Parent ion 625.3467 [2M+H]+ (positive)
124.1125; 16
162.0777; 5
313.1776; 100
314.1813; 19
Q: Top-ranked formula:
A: C16H20N6O
Q: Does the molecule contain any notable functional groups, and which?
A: amide, secondary amine, pyrrolidine, pyrazole, pyrimidine
Q: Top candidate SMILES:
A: C1CCC2CC(C(=O)Nc3cnn(-c4ncccn4)c3)NC2C1
Q: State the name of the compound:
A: N-[1-(pyrimidin-2-yl)-1H-pyrazol-4-yl]-octahydro-1H-indole-2-carboxamide
Q: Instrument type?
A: Bruker timsTOF Pro 2
Q: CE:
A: 40 eV
Q: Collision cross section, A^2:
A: 255.9
